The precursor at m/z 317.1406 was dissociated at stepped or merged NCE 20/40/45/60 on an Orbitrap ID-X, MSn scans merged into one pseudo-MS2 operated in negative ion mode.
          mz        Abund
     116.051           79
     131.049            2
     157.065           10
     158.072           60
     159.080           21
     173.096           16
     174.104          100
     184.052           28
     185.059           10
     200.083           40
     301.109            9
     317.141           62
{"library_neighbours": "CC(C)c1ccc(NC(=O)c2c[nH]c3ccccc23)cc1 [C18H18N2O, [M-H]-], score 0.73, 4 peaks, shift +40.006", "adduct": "[M-H]-", "candidate_formulas": "C19H18N4O (-0.6 ppm), C19H26S2 (+0.9 ppm), C13H23ClF4N2 (-2.2 ppm), C9H24FN4O5P (+3.3 ppm); 21 CHNOPSFCl formulas within 5 ppm", "formula": "C19H18N4O", "fragments": "200.083 C11H10N3O-, 184.052 C10H6N3O-, 174.104 C10H12N3-, 173.096 C10H11N3-, 159.080 C9H9N3-, 158.072 C9H8N3-, 157.065 C9H7N3-, 116.051 C8H6N-", "name": "EiM08-38465", "smiles": "n1c(C(C)C)[nH]c2cc(NC(=O)c3cccc4[nH]ccc34)ccc12"}
